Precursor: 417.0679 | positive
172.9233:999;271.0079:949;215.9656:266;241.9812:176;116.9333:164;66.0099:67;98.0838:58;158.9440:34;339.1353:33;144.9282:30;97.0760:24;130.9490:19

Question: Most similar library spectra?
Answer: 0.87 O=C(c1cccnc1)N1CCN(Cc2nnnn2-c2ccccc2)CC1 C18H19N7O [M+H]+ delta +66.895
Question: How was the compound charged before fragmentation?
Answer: [M+H]+
Question: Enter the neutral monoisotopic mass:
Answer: 416.0596
Question: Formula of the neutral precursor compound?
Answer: C17H17BrN6O2
Question: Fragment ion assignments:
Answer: 271.0079 C10H12BrN2O2+, 241.9812 C9H9BrNO2+, 215.9656 C7H7BrNO2+, 172.9233 C5H2BrO2+, 116.9333 C3H2Br+
Question: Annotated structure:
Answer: c1ccccc1-n1nnnc1CN1CCN(C(=O)c2ccc(Br)o2)CC1
Question: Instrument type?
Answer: Orbitrap ID-X, MSn scans merged into one pseudo-MS2
Question: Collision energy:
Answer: merged NCE 15/20/40/60
